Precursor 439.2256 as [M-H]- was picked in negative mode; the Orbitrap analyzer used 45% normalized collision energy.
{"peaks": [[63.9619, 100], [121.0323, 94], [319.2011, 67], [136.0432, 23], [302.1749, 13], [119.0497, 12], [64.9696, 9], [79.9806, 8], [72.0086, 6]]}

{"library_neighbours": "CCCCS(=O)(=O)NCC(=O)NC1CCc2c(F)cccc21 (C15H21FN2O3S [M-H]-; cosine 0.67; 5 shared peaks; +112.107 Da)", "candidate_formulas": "C22H33FN2O6 (+1.4 ppm), C12H31F3N8O6 (+2.3 ppm), C18H32N8O3S (+2.4 ppm), C22H36N2O5S (-3.7 ppm), C12H32ClF3N10O2 (-4.9 ppm); 56 CHNOPSFCl formulas within 5 ppm", "formula": "C22H36N2O5S", "fragments": "319.2011 C18H27N2O3-; 121.0323 C4H9O2S-; 63.9619 O2S-", "name": "tirofiban", "smiles": "CCCCS(=O)(=O)NC(Cc1ccc(OCCCCC2CCNCC2)cc1)C(=O)O"}
